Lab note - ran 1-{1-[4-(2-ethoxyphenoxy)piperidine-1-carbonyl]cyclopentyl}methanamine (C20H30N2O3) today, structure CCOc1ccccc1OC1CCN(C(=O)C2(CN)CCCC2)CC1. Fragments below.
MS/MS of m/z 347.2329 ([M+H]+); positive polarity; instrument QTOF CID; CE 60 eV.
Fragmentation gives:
mass/charge,intensity (%)
84.0807,100.0
69.0698,49.1
81.0700,37.1
98.0970,22.5
79.0539,13.5
67.0541,6.2
82.0651,6.2
97.0649,5.5
77.0386,5.2
93.0338,4.9
111.0445,3.8
95.0500,2.4
65.0384,2.2
91.0548,2.0
Collision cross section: 182.4
